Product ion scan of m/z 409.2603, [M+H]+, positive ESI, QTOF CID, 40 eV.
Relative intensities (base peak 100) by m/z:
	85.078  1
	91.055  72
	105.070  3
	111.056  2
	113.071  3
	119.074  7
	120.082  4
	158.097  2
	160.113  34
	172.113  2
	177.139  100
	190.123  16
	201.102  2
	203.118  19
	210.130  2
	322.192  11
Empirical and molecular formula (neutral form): C24H32N4O2. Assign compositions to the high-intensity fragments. 177.139 C11H17N2+; 160.113 C11H14N+; 91.055 C7H7+. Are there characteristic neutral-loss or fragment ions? 91.055 = benzyl/tropylium. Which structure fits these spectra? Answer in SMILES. O=C(NCc1ccc(CN2CCC(O)C2)cc1)NC1CCN(Cc2ccccc2)C1. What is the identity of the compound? 3-(1-benzylpyrrolidin-3-yl)-1-({4-[(3-hydroxypyrrolidin-1-yl)methyl]phenyl}methyl)urea.
